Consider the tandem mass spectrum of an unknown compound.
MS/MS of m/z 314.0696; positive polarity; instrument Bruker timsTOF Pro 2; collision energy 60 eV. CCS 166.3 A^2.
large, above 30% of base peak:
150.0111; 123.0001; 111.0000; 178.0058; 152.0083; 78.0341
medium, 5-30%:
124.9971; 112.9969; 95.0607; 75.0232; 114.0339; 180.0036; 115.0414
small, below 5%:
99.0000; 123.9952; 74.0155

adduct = [M+H]+
precursor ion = C16H13ClN3O2+
formula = C16H12ClN3O2
smiles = c1(C(=O)Nc2ccccn2)c(-c2ccccc2Cl)noc1C
